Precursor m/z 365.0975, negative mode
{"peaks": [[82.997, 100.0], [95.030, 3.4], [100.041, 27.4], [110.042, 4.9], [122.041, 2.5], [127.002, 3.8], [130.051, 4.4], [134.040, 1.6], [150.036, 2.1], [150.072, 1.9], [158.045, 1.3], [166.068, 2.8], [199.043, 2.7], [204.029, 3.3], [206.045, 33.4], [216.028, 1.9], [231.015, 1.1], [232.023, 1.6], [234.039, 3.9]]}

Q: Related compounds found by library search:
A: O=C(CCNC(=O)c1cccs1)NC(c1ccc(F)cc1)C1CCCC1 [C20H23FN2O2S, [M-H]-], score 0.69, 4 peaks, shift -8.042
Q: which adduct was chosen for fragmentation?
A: [M-H]-
Q: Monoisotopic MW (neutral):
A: 366.1050
Q: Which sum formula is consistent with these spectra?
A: C17H19FN2O4S
Q: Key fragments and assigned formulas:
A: 206.045 C11H9FNS-; 100.041 C4H6NO2-; 82.997 C4H3S-
Q: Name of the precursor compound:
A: N-(1,3-dihydroxy-2-methylpropan-2-yl)-N'-(4-fluorophenyl)-N'-[(thiophen-2-yl)methyl]ethanediamide
Q: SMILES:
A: CC(CO)(CO)NC(=O)C(=O)N(Cc1cccs1)c1ccc(F)cc1
Q: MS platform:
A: Bruker timsTOF Pro 2
Q: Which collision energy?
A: 40 eV
Q: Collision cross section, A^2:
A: 183.5
